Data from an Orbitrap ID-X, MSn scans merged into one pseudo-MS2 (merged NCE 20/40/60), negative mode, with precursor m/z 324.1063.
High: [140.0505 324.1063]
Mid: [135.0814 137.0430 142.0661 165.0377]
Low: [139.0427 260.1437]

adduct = [M-H]-
formula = C19H19NO2S
smiles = Cc1cc(C)c(S(=O)(=O)Nc2cccc3ccccc23)c(C)c1
